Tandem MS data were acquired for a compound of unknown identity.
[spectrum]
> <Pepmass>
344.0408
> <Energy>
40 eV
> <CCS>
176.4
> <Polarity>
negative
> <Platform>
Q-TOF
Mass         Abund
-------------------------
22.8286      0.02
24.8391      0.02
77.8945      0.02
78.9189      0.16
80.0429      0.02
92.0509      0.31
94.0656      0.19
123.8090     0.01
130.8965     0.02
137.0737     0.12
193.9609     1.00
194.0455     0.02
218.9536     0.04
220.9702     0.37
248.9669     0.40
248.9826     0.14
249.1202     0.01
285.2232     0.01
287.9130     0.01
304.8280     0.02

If [M-H]- is correct, the neutral compound is 344.0408 + 1.0073 = 345.0481 Da.
The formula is C16H16BrN3O (+1.2 ppm, RDBE 10).
Sub-formulas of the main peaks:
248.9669 C10H6BrN2O-, loss of C6H9N
220.9702 C9H6BrN2-, loss of C7H9NO
193.9609 C8H5BrN-, loss of C8H10N2O
137.0737 C7H9N2O-, loss of C9H6BrN
94.0656 C6H8N-, loss of C10H7BrN2O
92.0509 C6H6N-, loss of C10H9BrN2O
78.9189 Br-, loss of C16H15N3O; bromide
Product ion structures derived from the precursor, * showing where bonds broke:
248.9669 *C(=O)NCc1cc2cc(Br)ccc2[nH]1
220.9702 *NCc1cc2cc(Br)ccc2[nH]1
193.9609 *c1cc2cc(Br)ccc2[nH]1
137.0737 *NC(=O)C1(C#N)CCCC1
Structure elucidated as N#CC1(C(=O)NCc2cc3cc(Br)ccc3[nH]2)CCCC1; its formula is C16H16BrN3O.
